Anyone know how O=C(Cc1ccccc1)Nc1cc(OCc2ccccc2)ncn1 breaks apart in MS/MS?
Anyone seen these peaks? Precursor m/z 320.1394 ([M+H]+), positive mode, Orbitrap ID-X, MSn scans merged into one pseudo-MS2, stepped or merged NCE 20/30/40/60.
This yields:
msms <- data.frame(mz_values = c(41.039, 51.023, 63.023, 65.038, 91.054, 202.097, 302.129, 320.140),
  intensity_values = c(2, 4, 4, 38, 100, 43, 2, 25))
